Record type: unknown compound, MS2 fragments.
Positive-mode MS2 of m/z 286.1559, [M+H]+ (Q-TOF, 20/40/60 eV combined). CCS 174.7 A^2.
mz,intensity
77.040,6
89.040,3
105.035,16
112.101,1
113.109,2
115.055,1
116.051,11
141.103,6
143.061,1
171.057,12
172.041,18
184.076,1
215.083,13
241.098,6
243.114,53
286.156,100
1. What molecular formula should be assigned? C16H19N3O2
2. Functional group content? amide, tertiary amine, benzene ring, piperazine
3. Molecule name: 1-ethyl-4-(5-phenyl-1,2-oxazole-3-carbonyl)piperazine
4. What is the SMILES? CCN1CCN(C(=O)c2cc(-c3ccccc3)on2)CC1
